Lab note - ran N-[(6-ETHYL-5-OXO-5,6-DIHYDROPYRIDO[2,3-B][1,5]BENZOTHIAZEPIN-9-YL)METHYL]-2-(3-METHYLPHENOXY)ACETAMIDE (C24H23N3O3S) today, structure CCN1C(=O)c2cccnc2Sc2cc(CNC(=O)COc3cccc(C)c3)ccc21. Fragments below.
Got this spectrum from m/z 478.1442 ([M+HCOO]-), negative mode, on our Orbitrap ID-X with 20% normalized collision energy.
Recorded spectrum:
44.9976:100 432.1378:35[C24H22N3O3S-] 107.0495:18 374.1329:7[C22H20N3OS-]
